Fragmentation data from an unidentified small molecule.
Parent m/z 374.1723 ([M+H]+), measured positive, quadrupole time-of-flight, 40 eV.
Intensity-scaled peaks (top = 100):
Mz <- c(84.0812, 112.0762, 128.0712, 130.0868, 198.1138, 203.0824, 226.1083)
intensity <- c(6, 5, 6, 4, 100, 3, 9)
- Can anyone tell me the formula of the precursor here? C19H24N3O5+
- Give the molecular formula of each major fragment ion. 198.1138 C10H16NO3+, 130.0868 C6H12NO2+, 128.0712 C6H10NO2+, 112.0762 C6H10NO+, 84.0812 C5H10N+
- State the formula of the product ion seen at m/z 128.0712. C6H10NO2+
- Mass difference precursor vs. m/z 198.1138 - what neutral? C9H8N2O2
- Write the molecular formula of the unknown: C19H23N3O5
- Which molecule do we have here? 1-{4-[3-(4-methoxyphenyl)-1,2,4-oxadiazol-5-yl]butanoyl}piperidine-3-carboxylic acid
- What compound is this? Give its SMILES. COc1ccc(-c2noc(CCCC(=O)N3CCCC(C(=O)O)C3)n2)cc1
